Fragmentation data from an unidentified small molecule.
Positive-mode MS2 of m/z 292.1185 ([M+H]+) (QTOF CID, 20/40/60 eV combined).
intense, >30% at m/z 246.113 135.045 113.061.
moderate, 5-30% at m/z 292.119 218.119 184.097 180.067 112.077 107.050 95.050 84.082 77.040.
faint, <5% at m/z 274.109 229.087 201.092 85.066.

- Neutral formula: C15H17NO5
- Deduced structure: CC(NC(=O)C1COc2ccccc2O1)(C(=O)O)C1CC1
